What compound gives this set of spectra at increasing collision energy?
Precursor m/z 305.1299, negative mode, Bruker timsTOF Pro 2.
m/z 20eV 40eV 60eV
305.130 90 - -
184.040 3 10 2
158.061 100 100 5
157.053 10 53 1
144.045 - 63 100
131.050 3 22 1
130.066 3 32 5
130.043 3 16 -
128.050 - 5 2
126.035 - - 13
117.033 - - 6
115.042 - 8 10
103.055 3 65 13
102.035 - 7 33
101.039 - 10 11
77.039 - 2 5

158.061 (C10H8NO-) is most intense at low collision energy but is overtaken by 144.045 (C9H6NO-) at high collision energy.
{"adduct": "[M-H]-", "fragments": "158.061 C10H8NO-, 157.053 C10H7NO-, 144.045 C9H6NO-, 131.050 C9H7O-, 130.066 C9H8N-, 130.043 C9H6O-, 126.035 C9H4N-, 103.055 C8H7-", "formula": "C19H18N2O2", "smiles": "CCc1ccccc1NC(=O)Cc1cc(-c2ccccc2)on1"}
